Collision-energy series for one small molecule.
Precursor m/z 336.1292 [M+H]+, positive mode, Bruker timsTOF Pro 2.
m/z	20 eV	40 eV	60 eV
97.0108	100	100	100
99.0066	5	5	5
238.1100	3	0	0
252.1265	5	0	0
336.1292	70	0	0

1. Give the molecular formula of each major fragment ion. 97.0108 C5H5S+
2. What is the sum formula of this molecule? C15H18FN5OS
3. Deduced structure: Nc1nccnc1C(=O)NCC1CC(F)CN1Cc1cccs1
